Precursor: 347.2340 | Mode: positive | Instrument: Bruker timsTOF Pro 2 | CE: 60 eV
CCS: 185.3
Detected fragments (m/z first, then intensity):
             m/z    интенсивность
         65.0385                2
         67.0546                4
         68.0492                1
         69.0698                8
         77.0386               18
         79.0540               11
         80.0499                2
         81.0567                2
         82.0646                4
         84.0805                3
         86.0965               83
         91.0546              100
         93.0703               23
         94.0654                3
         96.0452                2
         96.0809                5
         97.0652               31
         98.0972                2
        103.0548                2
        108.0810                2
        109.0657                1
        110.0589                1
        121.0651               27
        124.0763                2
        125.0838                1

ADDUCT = [M+H]+
NEUTRAL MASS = 346.2256
FRAGMENTS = 97.0652 C6H9O+; 91.0546 C7H7+; 86.0965 C5H12N+
FORMULA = C20H30N2O3
RDBE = 7
GROUPS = amide; tertiary amine; benzene ring; piperidine
SMILES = Cc1ccc(OCC(=O)NCC2(N3CCCCC3)CCOCC2)cc1
